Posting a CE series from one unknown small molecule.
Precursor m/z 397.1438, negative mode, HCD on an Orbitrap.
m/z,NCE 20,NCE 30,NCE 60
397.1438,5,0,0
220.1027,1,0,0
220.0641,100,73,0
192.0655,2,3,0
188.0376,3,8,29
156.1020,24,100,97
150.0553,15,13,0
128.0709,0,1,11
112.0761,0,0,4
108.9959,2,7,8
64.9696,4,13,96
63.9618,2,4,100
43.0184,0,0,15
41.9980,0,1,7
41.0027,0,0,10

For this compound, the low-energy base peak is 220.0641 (C8H14NO4S-) and the high-energy base peak is 63.9618 (O2S-).
Adduct: [M-H]-
Fragment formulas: 220.0641 C8H14NO4S-; 188.0376 C7H10NO3S-; 156.1020 C8H14NO2-; 150.0553 C8H8NO2-; 128.0709 C6H10NO2-; 64.9696 HO2S-; 63.9618 O2S-; 43.0184 C2H3O-
Molecular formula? C18H26N2O6S
Which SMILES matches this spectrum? CCOC(=O)C1CCN(S(=O)(=O)CCNC(=O)c2ccc(OC)cc2)CC1
